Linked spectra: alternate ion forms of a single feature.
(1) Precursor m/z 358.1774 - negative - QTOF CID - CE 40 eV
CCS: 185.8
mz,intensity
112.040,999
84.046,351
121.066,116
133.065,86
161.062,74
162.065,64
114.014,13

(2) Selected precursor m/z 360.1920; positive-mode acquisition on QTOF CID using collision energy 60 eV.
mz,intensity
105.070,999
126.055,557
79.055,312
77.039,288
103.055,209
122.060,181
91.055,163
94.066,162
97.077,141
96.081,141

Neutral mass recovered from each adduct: 359.1847 from 358.1774 as [M-H]-; 359.1847 from 360.1920 as [M+H]+.
1. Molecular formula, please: C19H25N3O4
2. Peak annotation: from the [M+H]+ precursor, 126.055 C6H8NO2+, 105.070 C8H9+, 103.055 C8H7+, 79.055 C6H7+, 77.039 C6H5+
3. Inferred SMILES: CNC(=O)C1CC(=O)N(C2CN(C(=O)COc3cc(C)cc(C)c3)C2)C1
